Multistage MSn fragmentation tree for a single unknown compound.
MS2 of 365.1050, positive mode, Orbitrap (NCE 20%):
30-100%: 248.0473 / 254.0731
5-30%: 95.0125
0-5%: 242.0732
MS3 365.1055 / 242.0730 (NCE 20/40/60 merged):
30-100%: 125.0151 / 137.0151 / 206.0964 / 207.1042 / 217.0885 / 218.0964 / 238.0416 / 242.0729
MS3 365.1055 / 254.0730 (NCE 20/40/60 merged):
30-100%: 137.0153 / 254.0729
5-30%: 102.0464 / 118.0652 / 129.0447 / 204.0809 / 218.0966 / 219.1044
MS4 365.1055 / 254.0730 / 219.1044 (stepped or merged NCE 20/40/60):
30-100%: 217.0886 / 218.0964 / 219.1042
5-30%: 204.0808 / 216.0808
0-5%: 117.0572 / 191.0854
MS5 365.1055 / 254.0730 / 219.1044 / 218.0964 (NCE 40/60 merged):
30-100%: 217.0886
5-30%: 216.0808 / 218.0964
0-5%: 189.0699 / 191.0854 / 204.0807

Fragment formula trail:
C21H18ClN2O2+, minus C6H5NO2 gives C15H13ClN+
C21H18ClN2O2+, minus C5H5NO2 gives C16H13ClN+, minus Cl gives C16H13N+, minus H gives C16H12N+
Adduct	[M+H]+
Formula	C21H17ClN2O2
Smiles	O=C(NCC(c1ccccc1Cl)c1c[nH]c2ccccc12)c1ccco1
